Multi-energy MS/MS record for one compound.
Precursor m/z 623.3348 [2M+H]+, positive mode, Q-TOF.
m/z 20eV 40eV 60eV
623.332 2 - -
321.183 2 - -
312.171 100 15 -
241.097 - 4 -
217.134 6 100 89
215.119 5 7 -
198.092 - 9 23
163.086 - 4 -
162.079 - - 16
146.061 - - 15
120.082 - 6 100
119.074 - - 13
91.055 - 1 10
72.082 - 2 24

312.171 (C18H22N3O2+) dominates at low energy and 120.082 (C8H10N+) at high energy.
Molecular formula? C18H21N3O2
SMILES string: O=C(NCc1ccc(Cn2ccccc2=O)cc1)NCC1CC1
